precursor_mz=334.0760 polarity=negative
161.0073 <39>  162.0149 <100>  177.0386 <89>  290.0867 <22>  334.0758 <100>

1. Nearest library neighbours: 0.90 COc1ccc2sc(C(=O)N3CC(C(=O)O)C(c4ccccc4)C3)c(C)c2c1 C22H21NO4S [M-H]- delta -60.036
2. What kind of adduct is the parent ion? [M-H]-
3. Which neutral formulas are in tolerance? C16H17NO5S (+1.6 ppm), C18H19Cl2NO (-3.3 ppm), C10H18N5O4PS (+4.7 ppm), C14H11F6N3 (-7.3 ppm), C10H17ClF3N3O4 (-8.0 ppm); 81 CHNOPSFCl formulas within 10 ppm
4. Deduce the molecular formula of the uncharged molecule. C16H17NO5S
5. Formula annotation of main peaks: 177.0386 C10H9OS-; 162.0149 C9H6OS-; 161.0073 C9H5OS-
6. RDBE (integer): 9
7. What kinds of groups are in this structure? carboxylic acid, amide, methoxy, benzene ring, morpholine, thiophene
8. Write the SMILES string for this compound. COc1ccc2sc(C(=O)N3CCOC(C(=O)O)C3)c(C)c2c1
9. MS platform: Bruker timsTOF Pro 2
10. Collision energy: 20/40/60 eV combined
11. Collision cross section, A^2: 180.7
